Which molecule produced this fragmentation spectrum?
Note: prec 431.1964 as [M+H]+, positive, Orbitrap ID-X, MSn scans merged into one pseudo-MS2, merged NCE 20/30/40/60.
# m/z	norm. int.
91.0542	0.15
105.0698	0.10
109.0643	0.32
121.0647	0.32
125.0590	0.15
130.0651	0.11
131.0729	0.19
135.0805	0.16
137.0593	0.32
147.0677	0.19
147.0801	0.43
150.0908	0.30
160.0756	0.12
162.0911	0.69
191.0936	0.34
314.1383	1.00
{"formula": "C26H26N2O4", "groups": "amide; methoxy; benzene ring; indole", "name": "N-[2-(1H-indol-3-yl)-2-(4-methoxyphenyl)ethyl]-2-(4-methoxyphenoxy)acetamide", "smiles": "COc1ccc(OCC(=O)NCC(c2ccc(OC)cc2)c2c[nH]c3ccccc23)cc1"}
